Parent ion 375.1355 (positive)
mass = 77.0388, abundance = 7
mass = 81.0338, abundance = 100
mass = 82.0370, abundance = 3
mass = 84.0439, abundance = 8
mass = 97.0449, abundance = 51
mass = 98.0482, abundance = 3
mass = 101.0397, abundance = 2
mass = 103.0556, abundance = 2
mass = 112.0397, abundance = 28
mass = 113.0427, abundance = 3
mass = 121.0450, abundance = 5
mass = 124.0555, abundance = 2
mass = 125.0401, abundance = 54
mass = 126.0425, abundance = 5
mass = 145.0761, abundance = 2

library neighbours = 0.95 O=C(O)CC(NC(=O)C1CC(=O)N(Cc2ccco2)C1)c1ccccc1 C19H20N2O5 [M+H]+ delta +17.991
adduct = [M+H]+
neutral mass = 374.1278
candidate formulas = C19H19FN2O5 (+1.1 ppm), C15H28Cl2O6 (+5.2 ppm), C12H16F2N8O4 (+5.3 ppm); 121 CHNOPSFCl formulas within 10 ppm
formula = C19H19FN2O5
precursor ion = C19H20FN2O5+
rdbe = 11
smiles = O=C(O)CC(NC(=O)C1CC(=O)N(Cc2ccco2)C1)c1ccc(F)cc1
name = 3-(4-fluorophenyl)-3-({1-[(furan-2-yl)methyl]-5-oxopyrrolidin-3-yl}formamido)propanoic acid
instrument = Bruker timsTOF Pro 2
collision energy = 60 eV
ccs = 190.0
